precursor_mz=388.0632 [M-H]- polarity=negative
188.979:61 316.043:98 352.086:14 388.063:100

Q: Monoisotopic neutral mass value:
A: 389.0700
Q: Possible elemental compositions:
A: C16H20ClNO6S (+1.3 ppm), C11H21Cl2N5O4S (+3.5 ppm), C12H22Cl2FN5S2 (+7.0 ppm), C11H21F5NO2PS2 (+8.6 ppm), C12H22ClFN3O4PS (-9.4 ppm); 173 CHNOPSFCl formulas within 10 ppm
Q: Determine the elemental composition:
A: C16H20ClNO6S
Q: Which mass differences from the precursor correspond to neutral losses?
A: ClH (hydrogen chloride) to 352.086
Q: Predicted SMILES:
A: CS(=O)(=O)c1ccc(Cl)c(C(=O)N(CCC(=O)O)CC2CCCO2)c1
Q: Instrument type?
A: Bruker timsTOF Pro 2
Q: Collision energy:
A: 20 eV
Q: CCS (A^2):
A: 183.7
